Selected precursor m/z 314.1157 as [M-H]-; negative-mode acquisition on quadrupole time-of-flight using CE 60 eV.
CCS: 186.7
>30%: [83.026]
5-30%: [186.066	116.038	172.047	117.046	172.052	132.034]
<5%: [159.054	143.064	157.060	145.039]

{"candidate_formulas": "C17H13N7 (-0.8 ppm), C16H17N3O4 (+3.4 ppm), C11H18ClN7O2 (+6.1 ppm); 44 CHNOPSFCl formulas within 10 ppm", "formula": "C16H17N3O4", "fragments": "186.066 C10H8N3O-, 172.052 C9H6N3O-, 143.064 C9H7N2-, 117.046 C7H5N2-, 116.038 C7H4N2-, 83.026 C3H3N2O-", "smiles": "Cc1nc(-c2cccc(C(=O)N3CCCC(C(=O)O)C3)c2)no1"}
